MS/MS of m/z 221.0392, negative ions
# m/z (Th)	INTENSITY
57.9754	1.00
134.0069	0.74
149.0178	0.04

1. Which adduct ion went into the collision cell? [M-H]-
2. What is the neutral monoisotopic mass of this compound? 222.0463
3. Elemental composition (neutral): C10H10N2O2S
4. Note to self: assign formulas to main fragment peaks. 149.0178 C7H5N2S-
5. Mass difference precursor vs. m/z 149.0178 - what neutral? C3H4O2
6. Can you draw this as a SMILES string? Cc1nc(-c2cc(C(=O)O)n(C)c2)cs1
7. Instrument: Orbitrap ID-X
8. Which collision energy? NCE 60%
